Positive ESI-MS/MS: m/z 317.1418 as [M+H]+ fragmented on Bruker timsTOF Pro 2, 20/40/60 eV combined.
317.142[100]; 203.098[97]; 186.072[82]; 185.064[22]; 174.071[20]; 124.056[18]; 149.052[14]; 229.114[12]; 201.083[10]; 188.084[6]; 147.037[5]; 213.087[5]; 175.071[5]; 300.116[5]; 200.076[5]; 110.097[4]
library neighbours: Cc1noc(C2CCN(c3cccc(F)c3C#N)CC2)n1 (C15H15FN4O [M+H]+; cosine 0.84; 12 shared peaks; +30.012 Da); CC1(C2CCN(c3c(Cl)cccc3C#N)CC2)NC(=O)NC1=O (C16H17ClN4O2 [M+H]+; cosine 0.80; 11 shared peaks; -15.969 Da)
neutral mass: 316.1336
candidate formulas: C16H17FN4O2 (+3.1 ppm), C16H25FOS2 (+4.5 ppm), C15H21FO6 (+7.3 ppm); 47 CHNOPSFCl formulas within 10 ppm
formula: C16H17FN4O2
fragments: 229.114 C14H14FN2+; 203.098 C12H12FN2+; 201.083 C12H10FN2+; 186.072 C12H9FN+; 185.064 C12H8FN+; 174.071 C11H9FN+; 149.052 C8H6FN2+; 124.056 C7H7FN+
smiles: CC1(C2CCN(c3cccc(F)c3C#N)CC2)NC(=O)NC1=O
